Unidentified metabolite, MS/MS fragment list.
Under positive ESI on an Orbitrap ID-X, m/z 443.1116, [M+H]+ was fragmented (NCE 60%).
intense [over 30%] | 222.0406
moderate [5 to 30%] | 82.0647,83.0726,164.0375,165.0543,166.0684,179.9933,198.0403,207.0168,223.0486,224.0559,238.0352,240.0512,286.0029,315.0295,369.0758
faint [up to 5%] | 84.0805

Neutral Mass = 442.1055
Precursor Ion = C19H27N2O4S3+
Fragments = 223.0486 C11H13NS2+; 222.0406 C11H12NS2+; 82.0647 C5H8N+
Diagnostic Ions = 84.0805 = tetrahydropyridinium (piperidine type)
Formula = C19H26N2O4S3
Rdbe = 8
Groups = ester; sulfonamide; piperidine; thiophene; thiazole
Smiles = c1sc(-c2csc(S(=O)(=O)N3CCC(C(=O)OCC)CC3)c2)nc1C(C)(C)C
Name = ETHYL 1-{[4-(4-TERT-BUTYL-1,3-THIAZOL-2-YL)THIOPHEN-2-YL]SULFONYL}PIPERIDINE-4-CARBOXYLATE
